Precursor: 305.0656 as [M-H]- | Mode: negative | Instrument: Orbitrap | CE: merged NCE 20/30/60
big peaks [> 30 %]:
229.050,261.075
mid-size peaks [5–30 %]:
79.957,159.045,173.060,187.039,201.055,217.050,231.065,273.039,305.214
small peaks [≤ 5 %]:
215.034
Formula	C15H14O7
Groups	carboxylic acid; phenol; methoxy; benzene ring
Smiles	COC(C=Cc1c(O)cc2cc(C)oc(=O)c2c1O)C(=O)O
